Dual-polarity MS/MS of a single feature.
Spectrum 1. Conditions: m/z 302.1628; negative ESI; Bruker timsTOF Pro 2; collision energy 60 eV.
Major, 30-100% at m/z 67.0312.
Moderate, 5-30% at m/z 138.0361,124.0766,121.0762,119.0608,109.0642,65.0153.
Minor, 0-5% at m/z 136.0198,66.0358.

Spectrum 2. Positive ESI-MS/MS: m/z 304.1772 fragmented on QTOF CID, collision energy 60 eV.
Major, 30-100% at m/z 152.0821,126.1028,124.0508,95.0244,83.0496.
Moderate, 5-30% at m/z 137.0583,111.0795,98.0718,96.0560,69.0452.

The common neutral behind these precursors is 303.1701 from 302.1628 as [M-H]-, 303.1699 from 304.1772 as [M+H]+.
{"formula": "C15H21N5O2", "fragments": "from the [M-H]- precursor, 121.0762 C7H9N2-, 119.0608 C7H7N2-, 67.0312 C3H3N2-, 66.0358 C4H4N-, 65.0153 C3HN2-", "smiles": "CCc1cc(NC(=O)c2ccnn2C2CCOCC2)n(C)n1", "name": "N-(3-ethyl-1-methyl-1H-pyrazol-5-yl)-1-(oxan-4-yl)-1H-pyrazole-5-carboxamide"}
